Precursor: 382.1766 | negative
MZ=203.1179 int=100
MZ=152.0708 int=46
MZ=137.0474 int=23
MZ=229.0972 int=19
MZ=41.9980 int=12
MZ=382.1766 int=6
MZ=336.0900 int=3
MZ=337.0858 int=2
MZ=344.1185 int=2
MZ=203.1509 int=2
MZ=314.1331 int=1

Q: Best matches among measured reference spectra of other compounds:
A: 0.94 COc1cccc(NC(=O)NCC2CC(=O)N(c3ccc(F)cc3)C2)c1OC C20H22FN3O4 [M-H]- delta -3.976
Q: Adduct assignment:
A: [M-H]-
Q: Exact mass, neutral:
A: 383.1845
Q: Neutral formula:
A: C21H25N3O4
Q: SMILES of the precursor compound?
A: COc1ccc(NC(=O)NCC2CC(=O)N(c3ccc(C)cc3)C2)cc1OC
Q: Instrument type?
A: Orbitrap ID-X
Q: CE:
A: 15% (normalized)
